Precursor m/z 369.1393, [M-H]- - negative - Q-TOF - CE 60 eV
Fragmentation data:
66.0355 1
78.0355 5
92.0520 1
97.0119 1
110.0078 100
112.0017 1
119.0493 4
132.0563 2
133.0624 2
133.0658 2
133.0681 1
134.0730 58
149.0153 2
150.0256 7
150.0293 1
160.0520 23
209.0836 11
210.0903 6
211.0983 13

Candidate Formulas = C13H21F3N4O5 (+0.5 ppm), C19H22N4O2S (+0.6 ppm), C14H20ClFN8O (+9.0 ppm), C8H19F5N8O3 (-9.3 ppm); 89 CHNOPSFCl formulas within 10 ppm
Formula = C19H22N4O2S
Fragments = 160.0520 C8H6N3O-, 134.0730 C7H8N3-, 110.0078 C5H4NS-
Groups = amide; nitrile; thioether; pyridine
Name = N-{3-cyano-4,5-dimethyl-1-[(oxolan-2-yl)methyl]-1H-pyrrol-2-yl}-2-(pyridin-2-ylsulfanyl)acetamide
Smiles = Cc1c(C#N)c(NC(=O)CSc2ccccn2)n(CC2CCCO2)c1C
